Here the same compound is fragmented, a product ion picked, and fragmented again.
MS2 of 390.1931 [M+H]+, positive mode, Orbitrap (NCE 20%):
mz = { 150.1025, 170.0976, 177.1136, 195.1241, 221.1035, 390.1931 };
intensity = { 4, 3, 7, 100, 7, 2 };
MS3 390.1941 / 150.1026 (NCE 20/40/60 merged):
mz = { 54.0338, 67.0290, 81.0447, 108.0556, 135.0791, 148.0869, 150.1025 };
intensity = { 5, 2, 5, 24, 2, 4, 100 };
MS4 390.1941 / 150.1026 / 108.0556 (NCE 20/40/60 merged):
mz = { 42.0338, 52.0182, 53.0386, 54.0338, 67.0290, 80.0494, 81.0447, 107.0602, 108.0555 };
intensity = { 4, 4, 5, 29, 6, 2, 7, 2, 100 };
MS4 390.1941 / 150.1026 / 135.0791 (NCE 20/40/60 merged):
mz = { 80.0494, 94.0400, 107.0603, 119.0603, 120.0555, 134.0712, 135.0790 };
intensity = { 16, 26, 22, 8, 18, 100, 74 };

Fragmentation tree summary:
C19H25FN5O3+, minus C11H13FN2O3 gives C8H12N3+, minus C3H6 gives C5H6N3+
C19H25FN5O3+, minus C11H13FN2O3 gives C8H12N3+, minus CH3 gives C7H9N3+
{"formula": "C19H24FN5O3", "smiles": "Cn1ccc(N2CCCC(NC(=O)NC(CO)Cc3ccc(F)cc3)C2=O)n1"}
